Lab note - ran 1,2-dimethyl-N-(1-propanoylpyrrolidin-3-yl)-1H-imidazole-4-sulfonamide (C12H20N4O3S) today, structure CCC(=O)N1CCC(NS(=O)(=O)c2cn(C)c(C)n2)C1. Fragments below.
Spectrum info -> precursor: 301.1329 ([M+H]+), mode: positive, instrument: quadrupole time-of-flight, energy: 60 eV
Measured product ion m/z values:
# m/z (Th)|abundance
68.0502|0.130
70.0662|1.000
74.0069|0.135
80.0381|0.063
81.0459|0.021
82.0537|0.022
83.0618|0.052
85.0772|0.034
95.0610|0.817
97.0766|0.746
101.0175|0.325
111.0564|0.024
115.0330|0.101
143.0277|0.042
159.0230|0.670
176.0491|0.081
177.0358|0.027
Collision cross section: 163.4
